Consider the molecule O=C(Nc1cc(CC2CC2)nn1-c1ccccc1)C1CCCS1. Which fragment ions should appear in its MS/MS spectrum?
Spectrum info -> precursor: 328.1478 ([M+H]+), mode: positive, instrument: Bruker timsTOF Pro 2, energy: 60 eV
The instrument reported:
77.0394 13 C6H5+
85.0113 7 C4H5S+
87.0270 100 C4H7S+
93.0574 6
104.0499 9 C7H6N+
106.0660 35 C7H8N+
116.0498 9
117.0569 6
118.0654 19
119.0625 14
128.0518 8
130.0656 7
131.0616 25
132.0686 32
143.0605 6 C9H7N2+
145.0767 13 C9H9N2+
155.0611 11 C10H7N2+
160.0874 9 C9H10N3+
172.0881 69 C10H10N3+
173.0959 26
Collision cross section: 179.9
